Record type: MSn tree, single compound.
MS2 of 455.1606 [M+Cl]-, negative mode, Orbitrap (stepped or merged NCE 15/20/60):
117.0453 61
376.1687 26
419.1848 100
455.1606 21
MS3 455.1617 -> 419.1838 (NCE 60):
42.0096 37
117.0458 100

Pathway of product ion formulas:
C22H24ClN6O3- -(ClH)-> C22H23N6O3-
{"formula": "C22H24N6O3", "smiles": "COc1ccc(C2C(C(=O)NCc3nnnn3-c3ccccc3)CCC(=O)N2C)cc1"}
